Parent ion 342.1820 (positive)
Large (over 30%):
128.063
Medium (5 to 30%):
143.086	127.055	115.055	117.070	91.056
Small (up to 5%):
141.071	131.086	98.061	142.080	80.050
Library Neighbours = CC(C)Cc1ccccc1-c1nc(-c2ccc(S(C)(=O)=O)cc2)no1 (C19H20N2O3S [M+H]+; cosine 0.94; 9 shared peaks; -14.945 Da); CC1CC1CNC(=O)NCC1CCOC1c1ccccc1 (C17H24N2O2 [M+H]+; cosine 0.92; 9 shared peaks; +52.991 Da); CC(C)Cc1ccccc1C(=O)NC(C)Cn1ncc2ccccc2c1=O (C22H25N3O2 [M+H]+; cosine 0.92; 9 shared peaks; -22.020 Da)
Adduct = [M+H]+
Neutral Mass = 341.1739
Formula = C19H23N3O3
Precursor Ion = C19H24N3O3+
Rdbe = 10
Smiles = Cc1noc(C2CC2)c1NC(=O)NC1(CO)CCCc2ccccc21
Name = 3-(5-cyclopropyl-3-methyl-1,2-oxazol-4-yl)-1-[1-(hydroxymethyl)-1,2,3,4-tetrahydronaphthalen-1-yl]urea
Instrument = Bruker timsTOF Pro 2
Collision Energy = 60 eV
Ccs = 178.3
